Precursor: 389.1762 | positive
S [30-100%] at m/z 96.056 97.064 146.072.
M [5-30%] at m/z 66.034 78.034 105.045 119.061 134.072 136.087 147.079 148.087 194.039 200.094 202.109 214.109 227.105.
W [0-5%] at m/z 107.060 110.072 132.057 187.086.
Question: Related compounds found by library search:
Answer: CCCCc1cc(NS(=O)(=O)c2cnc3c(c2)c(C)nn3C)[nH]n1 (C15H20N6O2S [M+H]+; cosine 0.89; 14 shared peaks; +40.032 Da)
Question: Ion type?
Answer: [M+H]+
Question: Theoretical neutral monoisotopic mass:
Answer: 388.1681
Question: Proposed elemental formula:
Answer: C18H24N6O2S
Question: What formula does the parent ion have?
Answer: C18H25N6O2S+
Question: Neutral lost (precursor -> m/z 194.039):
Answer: C10H17N3O
Question: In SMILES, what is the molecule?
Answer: Cc1nn(C)c2ncc(S(=O)(=O)Nc3cc(CC4CCCCC4)n[nH]3)cc12
Question: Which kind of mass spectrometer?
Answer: Bruker timsTOF Pro 2
Question: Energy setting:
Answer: 60 eV
Question: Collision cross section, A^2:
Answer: 204.4
